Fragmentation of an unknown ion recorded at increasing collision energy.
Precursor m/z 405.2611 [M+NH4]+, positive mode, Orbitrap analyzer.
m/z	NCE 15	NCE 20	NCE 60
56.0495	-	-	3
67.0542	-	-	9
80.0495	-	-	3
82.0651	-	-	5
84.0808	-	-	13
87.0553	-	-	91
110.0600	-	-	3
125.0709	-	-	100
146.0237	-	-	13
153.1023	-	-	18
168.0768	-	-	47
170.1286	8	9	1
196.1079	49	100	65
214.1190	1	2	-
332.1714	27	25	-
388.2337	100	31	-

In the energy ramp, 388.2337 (C20H30N5O3+) starts as the base peak and 125.0709 (C6H9N2O+) ends as it.
{"fragments": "388.2337 C20H30N5O3+, 332.1714 C16H22N5O3+, 196.1079 C9H14N3O2+, 168.0768 C7H10N3O2+, 153.1023 C8H13N2O+, 146.0237 C8H4NO2+, 125.0709 C6H9N2O+, 87.0553 C3H7N2O+", "formula": "C20H29N5O3", "smiles": "CC(C)(C)NC(=O)c1cccc(NC(=O)N2CCC(N3CCNC3=O)CC2)c1"}
